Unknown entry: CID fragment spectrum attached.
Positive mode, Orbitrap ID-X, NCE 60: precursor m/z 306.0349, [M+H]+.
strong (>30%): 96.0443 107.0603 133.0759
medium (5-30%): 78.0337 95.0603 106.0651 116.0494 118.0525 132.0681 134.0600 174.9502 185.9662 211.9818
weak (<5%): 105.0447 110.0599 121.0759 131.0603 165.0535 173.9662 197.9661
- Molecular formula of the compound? C12H12BrN5
- Identify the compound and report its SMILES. Brc1cnc(NC2CN(c3ccccn3)C2)nc1
